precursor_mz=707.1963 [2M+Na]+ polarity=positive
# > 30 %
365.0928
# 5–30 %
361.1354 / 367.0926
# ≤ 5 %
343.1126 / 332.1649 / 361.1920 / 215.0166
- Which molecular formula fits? C18H18N2O3S
- Identify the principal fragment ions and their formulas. 365.0928 C18H18N2NaO3S+
- Substructures: amide, lactam, benzene ring, thiophene
- Please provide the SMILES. O=C(NC1CCCCNC1=O)c1cc2c(s1)-c1ccccc1OC2
- MS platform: Bruker timsTOF Pro 2
- Energy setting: stepped 20/40/60 eV
- CCS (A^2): 257.1
